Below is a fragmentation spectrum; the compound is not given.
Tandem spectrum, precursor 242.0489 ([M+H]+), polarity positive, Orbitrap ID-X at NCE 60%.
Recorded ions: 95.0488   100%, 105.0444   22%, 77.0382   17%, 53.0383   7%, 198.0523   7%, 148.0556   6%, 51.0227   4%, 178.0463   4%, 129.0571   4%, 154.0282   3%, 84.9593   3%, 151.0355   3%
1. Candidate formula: C10H11NO4S
2. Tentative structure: S(=O)(=O)(c1ccccc1)N1CCC1C(=O)O
